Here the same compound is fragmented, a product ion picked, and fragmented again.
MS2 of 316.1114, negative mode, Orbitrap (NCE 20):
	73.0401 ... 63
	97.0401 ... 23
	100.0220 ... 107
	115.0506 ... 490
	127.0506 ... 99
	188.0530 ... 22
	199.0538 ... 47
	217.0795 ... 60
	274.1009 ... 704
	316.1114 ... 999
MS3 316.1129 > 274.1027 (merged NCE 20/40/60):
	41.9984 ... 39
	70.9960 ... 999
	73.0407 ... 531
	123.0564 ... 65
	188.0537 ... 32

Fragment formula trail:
C16H18N3O2S- -(C2H2O)-> C14H16N3OS-
Adduct	[M-H]-
Formula	C16H19N3O2S
Smiles	c1(C)ccccc1-c1nc(C)c(CNC(=O)CNC(C)=O)s1
